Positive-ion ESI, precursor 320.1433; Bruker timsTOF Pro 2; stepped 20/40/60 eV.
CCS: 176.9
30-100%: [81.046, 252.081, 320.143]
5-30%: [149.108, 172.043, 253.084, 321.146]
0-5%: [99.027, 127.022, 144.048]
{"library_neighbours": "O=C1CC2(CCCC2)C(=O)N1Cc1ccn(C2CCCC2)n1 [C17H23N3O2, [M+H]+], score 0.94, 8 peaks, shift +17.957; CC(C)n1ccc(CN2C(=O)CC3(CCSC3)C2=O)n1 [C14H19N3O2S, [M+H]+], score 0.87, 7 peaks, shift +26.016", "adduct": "[M+H]+", "candidate_formulas": "C24H17N (-0.2 ppm), C12H24ClF2NO4 (-0.5 ppm), C16H21N3O2S (+1.8 ppm), C15H23ClFNO3 (+3.1 ppm), C8H20ClF2N7O2 (+7.9 ppm); 41 CHNOPSFCl formulas within 10 ppm", "formula": "C16H21N3O2S", "fragments": "252.081 C11H14N3O2S+, 172.043 C7H10NO2S+, 149.108 C9H13N2+, 99.027 C5H7S+, 81.046 C4H5N2+", "groups": "imide, thioether, pyrazole", "smiles": "O=C1CC2(CCSC2)C(=O)N1Cc1ccn(C2CCCC2)n1"}
